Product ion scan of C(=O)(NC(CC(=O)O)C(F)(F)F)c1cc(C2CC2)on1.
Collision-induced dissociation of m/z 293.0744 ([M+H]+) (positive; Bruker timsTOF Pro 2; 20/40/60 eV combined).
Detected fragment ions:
m/z	abundance	Annotation
136.040	100	C7H6NO2+
275.064	51	C11H10F3N2O3+
153.067	33
123.006	27	C4H2F3O+
233.054	16	C9H8F3N2O2+
95.011	14	C3H2F3+
69.035	6
68.996	5	C3HO2+
247.070	4	C10H10F3N2O2+
154.050	4
135.055	3	C7H7N2O+
166.011	2	C5H3F3NO2+
